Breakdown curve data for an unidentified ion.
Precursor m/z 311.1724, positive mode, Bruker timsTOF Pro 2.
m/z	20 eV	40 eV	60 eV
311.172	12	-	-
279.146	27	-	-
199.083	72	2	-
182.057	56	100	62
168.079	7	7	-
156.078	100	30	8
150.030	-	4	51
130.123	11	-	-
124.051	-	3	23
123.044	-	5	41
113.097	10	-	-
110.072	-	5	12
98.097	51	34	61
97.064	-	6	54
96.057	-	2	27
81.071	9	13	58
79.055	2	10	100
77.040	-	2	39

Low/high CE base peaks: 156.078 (C6H10N3O2+) / 79.055 (C6H7+).
adduct	[M+H]+
fragments	279.146 C13H19N4O3+; 199.083 C7H11N4O3+; 182.057 C7H8N3O3+; 156.078 C6H10N3O2+; 150.030 C6H4N3O2+; 130.123 C7H16NO+; 124.051 C5H6N3O+; 123.044 C7H7O2+
formula	C14H22N4O4
smiles	COCCC1(CNC(=O)Nc2cc(C(=O)OC)n(C)n2)CC1
